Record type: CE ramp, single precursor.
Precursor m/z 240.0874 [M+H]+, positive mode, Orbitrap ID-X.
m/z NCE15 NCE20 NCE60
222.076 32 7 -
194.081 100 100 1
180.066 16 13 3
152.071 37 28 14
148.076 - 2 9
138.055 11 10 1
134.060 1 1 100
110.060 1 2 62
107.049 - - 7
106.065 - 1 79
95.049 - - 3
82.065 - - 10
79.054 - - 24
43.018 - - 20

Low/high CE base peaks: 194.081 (C10H12NO3+) / 134.060 (C8H8NO+).
1. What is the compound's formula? C11H13NO5
2. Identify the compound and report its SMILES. CC(=O)c1[nH]cc(CCC(=O)O)c1CC(=O)O
